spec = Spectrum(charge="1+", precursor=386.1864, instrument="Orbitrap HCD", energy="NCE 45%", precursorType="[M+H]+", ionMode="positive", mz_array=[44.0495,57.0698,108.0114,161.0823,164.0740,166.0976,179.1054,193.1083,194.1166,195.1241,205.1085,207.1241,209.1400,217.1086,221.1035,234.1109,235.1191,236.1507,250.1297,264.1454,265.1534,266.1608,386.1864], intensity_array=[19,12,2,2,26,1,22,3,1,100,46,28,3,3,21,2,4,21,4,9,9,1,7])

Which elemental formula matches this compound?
C16H27N5O4S
Give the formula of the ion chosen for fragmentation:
C16H28N5O4S+
Assigned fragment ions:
207.1241 C10H15N4O+; 205.1085 C10H13N4O+; 195.1241 C9H15N4O+
Can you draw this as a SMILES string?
CCCCS(=O)(=O)N(C)CC(=O)NCc1nccc(N2CCOCC2)n1
